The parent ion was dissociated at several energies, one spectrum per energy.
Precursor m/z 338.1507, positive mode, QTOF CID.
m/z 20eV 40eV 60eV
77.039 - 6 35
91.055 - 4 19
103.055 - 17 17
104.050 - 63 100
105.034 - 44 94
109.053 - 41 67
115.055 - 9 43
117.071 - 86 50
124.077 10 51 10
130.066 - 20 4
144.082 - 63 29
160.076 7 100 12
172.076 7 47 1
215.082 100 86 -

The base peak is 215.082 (C12H11N2O2+) when the collision energy is low and 104.050 (C7H6N+) when it is high.
Fragmented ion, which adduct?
[M+H]+
Which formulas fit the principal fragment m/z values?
215.082 C12H11N2O2+, 172.076 C11H10NO+, 160.076 C10H10NO+, 144.082 C10H10N+, 130.066 C9H8N+, 124.077 C7H10NO+, 109.053 C6H7NO+, 105.034 C7H5O+
Candidate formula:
C19H19N3O3
SMILES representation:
n1c(CCNC(=O)Nc2ccccc2OC)coc1-c1ccccc1
